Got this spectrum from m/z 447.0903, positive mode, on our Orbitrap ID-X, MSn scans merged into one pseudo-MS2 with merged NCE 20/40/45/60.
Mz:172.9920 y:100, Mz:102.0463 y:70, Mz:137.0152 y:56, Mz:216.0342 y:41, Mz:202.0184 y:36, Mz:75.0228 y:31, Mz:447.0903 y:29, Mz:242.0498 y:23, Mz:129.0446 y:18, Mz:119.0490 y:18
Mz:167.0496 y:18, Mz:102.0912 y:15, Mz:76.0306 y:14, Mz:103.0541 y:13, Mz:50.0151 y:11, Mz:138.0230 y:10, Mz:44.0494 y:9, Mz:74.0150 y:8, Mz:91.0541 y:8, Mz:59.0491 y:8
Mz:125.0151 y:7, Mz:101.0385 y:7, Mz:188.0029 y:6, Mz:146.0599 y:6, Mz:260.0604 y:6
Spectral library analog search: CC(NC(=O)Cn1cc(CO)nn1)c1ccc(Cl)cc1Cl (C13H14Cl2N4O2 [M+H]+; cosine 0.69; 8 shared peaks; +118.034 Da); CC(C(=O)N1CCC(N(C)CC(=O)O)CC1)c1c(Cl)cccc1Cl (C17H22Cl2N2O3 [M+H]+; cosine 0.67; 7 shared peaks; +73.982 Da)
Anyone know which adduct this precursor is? [M+H]+
Formula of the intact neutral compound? C19H24Cl2N2O4S
What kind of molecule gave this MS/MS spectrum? Sulfanilides
Give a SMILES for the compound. CN(CCc1ccc(Cl)c(Cl)c1)CC(O)COc1ccc(NS(C)(=O)=O)cc1
